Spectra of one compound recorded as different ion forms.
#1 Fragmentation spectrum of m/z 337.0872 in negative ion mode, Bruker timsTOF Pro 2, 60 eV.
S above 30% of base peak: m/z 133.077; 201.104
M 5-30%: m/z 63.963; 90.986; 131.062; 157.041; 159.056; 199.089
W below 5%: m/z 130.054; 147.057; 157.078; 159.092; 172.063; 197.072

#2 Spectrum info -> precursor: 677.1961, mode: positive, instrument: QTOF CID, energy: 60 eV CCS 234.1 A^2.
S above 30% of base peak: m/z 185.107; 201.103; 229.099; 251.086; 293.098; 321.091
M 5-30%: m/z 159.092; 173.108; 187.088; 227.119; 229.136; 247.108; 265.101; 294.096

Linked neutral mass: 338.0945 from 337.0872 as [M-H]-, 338.0944 from 677.1961 as [2M+H]+
Question: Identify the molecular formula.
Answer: C15H18N2O5S
Question: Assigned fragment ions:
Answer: from the [2M+H]+ precursor, 229.099 C13H13N2O2+, 227.119 C14H15N2O+, 201.103 C12H13N2O+, 185.107 C12H13N2+, 173.108 C11H13N2+
Question: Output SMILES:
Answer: Cc1ccc(NC(=O)C2CC2C(=O)O)cc1N1CCCS1(=O)=O
